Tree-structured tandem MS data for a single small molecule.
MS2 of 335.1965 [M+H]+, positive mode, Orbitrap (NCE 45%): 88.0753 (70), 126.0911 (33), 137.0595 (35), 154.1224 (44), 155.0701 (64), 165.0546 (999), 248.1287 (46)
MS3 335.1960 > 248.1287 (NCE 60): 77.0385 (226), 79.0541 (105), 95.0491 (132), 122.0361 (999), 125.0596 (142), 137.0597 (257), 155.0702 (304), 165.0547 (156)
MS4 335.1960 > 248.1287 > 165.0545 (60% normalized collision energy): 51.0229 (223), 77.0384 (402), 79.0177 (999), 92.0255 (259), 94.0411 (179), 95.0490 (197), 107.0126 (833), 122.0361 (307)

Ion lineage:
C18H27N2O4+ -(C4H9NO)-> C14H18NO3+ -(C5H9N)-> C9H9O3+
1. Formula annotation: C18H26N2O4
2. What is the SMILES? COc1cc(OC)cc(C(=O)NCC2(N3CCOCC3)CCC2)c1
